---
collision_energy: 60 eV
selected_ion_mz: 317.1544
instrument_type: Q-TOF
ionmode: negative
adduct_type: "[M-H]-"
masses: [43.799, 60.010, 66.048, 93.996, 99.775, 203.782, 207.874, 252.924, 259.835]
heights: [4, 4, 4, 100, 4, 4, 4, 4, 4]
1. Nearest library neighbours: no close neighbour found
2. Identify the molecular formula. C14H26N2O4S
3. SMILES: CS(=O)(=O)NCCC(=O)N1CC2(CCCC2)CCC1CO
